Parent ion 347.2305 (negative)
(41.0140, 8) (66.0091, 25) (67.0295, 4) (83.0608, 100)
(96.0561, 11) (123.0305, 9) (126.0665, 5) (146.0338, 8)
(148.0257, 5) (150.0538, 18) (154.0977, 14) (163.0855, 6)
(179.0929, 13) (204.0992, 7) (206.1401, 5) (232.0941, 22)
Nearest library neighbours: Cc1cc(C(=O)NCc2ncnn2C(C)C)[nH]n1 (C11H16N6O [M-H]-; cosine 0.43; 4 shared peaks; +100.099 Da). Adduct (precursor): [M-H]-. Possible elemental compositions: C21H30F2N2 (+0.2 ppm), C11H28F4N8 (+1.4 ppm), C15H32N4O5 (+1.5 ppm), C16H28N8O (-2.4 ppm), C18H37ClN2S (+3.4 ppm); 7 CHNOPSFCl formulas within 5 ppm. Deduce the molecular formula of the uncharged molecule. C16H28N8O. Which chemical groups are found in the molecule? amide, nitrile. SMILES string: N(CC)(CC)C(=O)CN(C#N)c1nc(NC(C)C)nc(NC(C)C)n1. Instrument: Orbitrap ID-X. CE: NCE 60.
